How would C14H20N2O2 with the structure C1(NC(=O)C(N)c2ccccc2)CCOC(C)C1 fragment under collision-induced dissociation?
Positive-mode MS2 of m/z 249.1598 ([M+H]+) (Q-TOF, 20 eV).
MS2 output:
79.055 / 4
91.055 / 7
97.066 / 68
106.066 / 39
114.092 / 6
134.061 / 2
136.076 / 4
146.097 / 35
160.113 / 5
188.108 / 9
204.139 / 100
232.134 / 15
249.161 / 9
